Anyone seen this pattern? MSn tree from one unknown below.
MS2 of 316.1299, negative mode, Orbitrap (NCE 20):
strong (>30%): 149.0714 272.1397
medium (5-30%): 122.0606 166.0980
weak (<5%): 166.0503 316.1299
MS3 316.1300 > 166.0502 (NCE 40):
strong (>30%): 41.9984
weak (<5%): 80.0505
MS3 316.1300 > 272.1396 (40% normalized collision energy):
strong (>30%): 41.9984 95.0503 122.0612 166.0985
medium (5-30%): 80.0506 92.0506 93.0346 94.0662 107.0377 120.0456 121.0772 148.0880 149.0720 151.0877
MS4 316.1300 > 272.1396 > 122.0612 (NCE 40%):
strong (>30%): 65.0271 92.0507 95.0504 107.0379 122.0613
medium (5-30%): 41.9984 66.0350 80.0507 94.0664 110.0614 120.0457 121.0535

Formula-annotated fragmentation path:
C16H18N3O4- -(C8H10N2O)-> C8H8NO3-
C16H18N3O4- -(CO2)-> C15H18N3O2- -(C8H10N2O)-> C7H8NO-
{"adduct": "[M-H]-", "formula": "C16H19N3O4", "smiles": "Cc1nn(C)cc1CCC(=O)N1CCc2occc2C1C(=O)O"}
